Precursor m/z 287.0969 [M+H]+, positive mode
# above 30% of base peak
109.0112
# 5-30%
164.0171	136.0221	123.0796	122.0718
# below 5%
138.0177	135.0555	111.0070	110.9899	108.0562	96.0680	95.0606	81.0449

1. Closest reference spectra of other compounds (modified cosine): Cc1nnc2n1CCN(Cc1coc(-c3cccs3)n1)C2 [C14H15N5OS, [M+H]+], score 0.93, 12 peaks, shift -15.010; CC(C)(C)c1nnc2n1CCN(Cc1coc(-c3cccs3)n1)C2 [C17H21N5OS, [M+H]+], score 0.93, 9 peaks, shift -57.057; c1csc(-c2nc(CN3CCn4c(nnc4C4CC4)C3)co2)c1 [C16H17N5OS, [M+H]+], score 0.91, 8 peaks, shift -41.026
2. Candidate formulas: C6H16ClFN8S (+1.8 ppm), C12H21Cl2FO2 (-2.2 ppm), C14H14N4OS (+2.8 ppm), C11H20F2O2S2 (+8.2 ppm); 38 CHNOPSFCl formulas within 10 ppm
3. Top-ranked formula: C14H14N4OS
4. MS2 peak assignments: 164.0171 C8H6NOS+, 136.0221 C7H6NS+, 122.0718 C6H8N3+
5. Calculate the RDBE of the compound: 10
6. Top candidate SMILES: c1csc(-c2nc(CN3CCn4ccnc4C3)co2)c1
7. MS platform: Bruker timsTOF Pro 2
8. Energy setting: 40 eV
9. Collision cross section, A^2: 160.7
